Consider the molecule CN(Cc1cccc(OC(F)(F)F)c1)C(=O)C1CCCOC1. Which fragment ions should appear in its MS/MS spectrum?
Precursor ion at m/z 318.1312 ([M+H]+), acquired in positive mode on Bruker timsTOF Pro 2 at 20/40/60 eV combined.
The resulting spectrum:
dominant: 109.0450 175.0371 206.0795 318.1317 | intermediate: 83.0291 85.0649 113.0600 | minor: 67.0544
